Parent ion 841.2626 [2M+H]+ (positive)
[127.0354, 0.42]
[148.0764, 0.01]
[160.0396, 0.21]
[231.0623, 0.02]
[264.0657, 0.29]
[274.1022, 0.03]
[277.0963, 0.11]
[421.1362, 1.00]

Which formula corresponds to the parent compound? C24H18F2N2O3. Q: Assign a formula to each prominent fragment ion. 421.1362 C24H19F2N2O3+, 264.0657 C16H10NO3+, 127.0354 C7H5F2+. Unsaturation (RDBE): 16. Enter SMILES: CN(Cc1ccc(F)c(F)c1)C(=O)c1ccc(CN2C(=O)c3ccccc3C2=O)cc1. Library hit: N-[(3,4-difluorophenyl)methyl]-4-[(1,3-dioxo-2,3-dihydro-1H-isoindol-2-yl)methyl]-N-methylbenzamide. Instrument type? Bruker timsTOF Pro 2. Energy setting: 60 eV. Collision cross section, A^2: 271.2.
